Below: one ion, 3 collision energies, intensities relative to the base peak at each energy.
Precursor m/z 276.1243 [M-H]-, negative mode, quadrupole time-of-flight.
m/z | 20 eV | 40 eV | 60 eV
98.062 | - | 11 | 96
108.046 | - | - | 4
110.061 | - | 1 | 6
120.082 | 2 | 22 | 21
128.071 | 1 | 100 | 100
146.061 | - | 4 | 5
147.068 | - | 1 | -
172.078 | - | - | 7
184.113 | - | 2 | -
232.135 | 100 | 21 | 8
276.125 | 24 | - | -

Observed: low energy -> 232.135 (C14H18NO2-) base peak; high energy -> 128.071 (C6H10NO2-) base peak.
FORMULA	C15H19NO4
SMILES	O=C(Nc1cc(C(=O)O)c(C)cc1C)C1CCOCC1
NAME	2,4-dimethyl-5-(oxane-4-amido)benzoic acid
